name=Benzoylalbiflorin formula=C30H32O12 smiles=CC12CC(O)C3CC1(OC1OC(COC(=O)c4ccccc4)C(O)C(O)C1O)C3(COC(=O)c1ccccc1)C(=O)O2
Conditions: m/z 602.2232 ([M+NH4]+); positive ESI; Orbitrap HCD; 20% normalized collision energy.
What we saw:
above 30% of base peak: 105.0333 [C7H5O+] / 197.0807 [C10H13O4+] / 267.0863 [C13H15O6+] / 301.1073 [C17H17O5+] / 319.1176 [C17H19O6+]
5-30%: 151.0752 [C9H11O2+] / 179.0701 [C10H11O3+] / 249.0757 [C13H13O5+]
below 5%: 123.0439 [C7H7O2+] / 127.0389 [C6H7O3+] / 145.0495 [C6H9O4+]
